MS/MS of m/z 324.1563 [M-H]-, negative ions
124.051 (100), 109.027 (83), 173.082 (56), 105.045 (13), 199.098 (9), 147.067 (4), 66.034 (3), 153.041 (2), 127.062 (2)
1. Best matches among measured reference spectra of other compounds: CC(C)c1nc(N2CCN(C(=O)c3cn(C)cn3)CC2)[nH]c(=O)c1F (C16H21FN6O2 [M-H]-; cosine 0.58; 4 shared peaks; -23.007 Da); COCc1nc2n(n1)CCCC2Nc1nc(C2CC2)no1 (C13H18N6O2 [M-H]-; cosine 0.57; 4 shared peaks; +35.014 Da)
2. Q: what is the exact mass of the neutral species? 325.1651
3. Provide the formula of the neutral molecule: C16H19N7O
4. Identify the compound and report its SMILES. COc1cc(N2CCN(c3ncnc4cc(C)[nH]c34)CC2)ncn1
5. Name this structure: 4-methoxy-6-(4-{6-methyl-5H-pyrrolo[3,2-d]pyrimidin-4-yl}piperazin-1-yl)pyrimidine
6. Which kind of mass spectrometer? Orbitrap ID-X
7. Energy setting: 60% (normalized)
